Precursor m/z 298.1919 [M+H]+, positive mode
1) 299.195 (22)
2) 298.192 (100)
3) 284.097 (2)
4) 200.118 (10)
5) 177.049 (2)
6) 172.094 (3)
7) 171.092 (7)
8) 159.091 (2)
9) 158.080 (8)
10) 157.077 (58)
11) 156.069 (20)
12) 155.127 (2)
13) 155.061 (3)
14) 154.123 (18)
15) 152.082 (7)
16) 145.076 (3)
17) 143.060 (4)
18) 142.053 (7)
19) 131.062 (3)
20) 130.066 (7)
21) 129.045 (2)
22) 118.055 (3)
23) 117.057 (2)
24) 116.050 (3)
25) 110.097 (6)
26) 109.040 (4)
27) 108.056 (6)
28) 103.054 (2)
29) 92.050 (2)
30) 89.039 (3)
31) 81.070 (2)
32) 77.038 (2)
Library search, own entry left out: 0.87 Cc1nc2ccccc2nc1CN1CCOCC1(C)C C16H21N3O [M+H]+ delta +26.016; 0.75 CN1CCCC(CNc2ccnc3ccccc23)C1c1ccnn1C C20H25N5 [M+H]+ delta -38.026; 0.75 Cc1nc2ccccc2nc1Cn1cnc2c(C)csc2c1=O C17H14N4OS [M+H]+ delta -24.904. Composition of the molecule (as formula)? C18H23N3O. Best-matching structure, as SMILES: Cc1nc2ccccc2nc1CN1CCOC2CCCCC21. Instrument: Bruker timsTOF Pro 2. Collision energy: 20/40/60 eV combined. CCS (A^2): 172.5.
